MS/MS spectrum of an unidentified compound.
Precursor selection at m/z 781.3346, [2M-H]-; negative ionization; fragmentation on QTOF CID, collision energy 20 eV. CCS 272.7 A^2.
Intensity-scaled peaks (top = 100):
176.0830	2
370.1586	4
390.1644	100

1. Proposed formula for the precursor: C40H45F4N6O6-
2. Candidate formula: C20H23F2N3O3
3. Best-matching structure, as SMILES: CC1Cc2c(C(=O)NC3(c4ccc(F)cc4F)CCOCC3)n[nH]c2C(C)O1
